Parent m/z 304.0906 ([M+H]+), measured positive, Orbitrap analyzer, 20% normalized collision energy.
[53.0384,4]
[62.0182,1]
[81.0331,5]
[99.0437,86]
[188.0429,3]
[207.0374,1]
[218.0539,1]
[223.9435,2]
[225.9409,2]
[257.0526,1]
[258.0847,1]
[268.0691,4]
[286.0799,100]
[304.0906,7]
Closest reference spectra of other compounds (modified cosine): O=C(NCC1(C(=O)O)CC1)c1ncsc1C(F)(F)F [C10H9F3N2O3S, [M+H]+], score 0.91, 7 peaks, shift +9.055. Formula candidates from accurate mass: C8H18ClN3O7 (0.0 ppm), C12H12F3N3O3 (+0.8 ppm), C13H16F2NO3P (-0.9 ppm), C18H13N3S (+1.0 ppm), C16H15FNO2P (+2.9 ppm); 25 CHNOPSFCl formulas within 5 ppm. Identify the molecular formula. C12H12F3N3O3. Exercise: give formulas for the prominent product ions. 286.0799 C12H11F3N3O2+, 268.0691 C12H9F3N3O+, 99.0437 C5H7O2+, 81.0331 C5H5O+, 53.0384 C4H5+. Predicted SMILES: OC(=O)C1(CNC(=O)c2nc(C)cc(C(F)(F)F)n2)CC1.
